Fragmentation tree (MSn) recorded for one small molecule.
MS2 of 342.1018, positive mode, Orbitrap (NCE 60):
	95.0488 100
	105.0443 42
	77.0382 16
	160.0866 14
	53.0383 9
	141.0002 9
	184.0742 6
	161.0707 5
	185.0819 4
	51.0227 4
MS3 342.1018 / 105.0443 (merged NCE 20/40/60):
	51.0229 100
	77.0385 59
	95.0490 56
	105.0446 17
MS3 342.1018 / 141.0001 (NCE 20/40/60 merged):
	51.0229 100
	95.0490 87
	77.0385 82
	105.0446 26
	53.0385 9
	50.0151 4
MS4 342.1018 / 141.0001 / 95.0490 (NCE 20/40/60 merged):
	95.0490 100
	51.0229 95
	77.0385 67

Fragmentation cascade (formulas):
C16H16N5O2S+, minus C10H11N5 gives C6H5O2S+
Q: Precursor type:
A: [M+H]+
Q: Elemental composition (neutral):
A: C16H15N5O2S
Q: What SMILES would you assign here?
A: Cc1nc(NC(N)=NS(=O)(=O)c2ccccc2)nc2ccccc12
